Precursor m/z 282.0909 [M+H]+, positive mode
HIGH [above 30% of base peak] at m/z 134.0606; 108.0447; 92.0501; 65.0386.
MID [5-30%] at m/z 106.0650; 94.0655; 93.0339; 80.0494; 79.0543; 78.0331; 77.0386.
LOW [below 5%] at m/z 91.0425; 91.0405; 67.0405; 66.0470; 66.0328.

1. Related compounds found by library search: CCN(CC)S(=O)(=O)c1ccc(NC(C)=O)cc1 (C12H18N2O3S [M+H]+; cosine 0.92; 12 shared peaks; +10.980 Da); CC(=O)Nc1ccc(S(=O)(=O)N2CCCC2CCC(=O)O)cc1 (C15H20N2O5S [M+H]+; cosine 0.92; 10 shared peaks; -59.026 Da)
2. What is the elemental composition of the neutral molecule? C12H15N3O3S
3. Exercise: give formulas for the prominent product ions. 134.0606 C8H8NO+; 106.0650 C7H8N+; 92.0501 C6H6N+; 79.0543 C6H7+; 77.0386 C6H5+
4. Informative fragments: 77.0386 = phenyl
5. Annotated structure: CC(CC#N)NS(=O)(=O)c1ccc(NC(C)=O)cc1
6. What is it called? N-{4-[(1-cyanopropan-2-yl)sulfamoyl]phenyl}acetamide
7. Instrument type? Bruker timsTOF Pro 2
8. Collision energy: 60 eV
9. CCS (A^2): 158.2
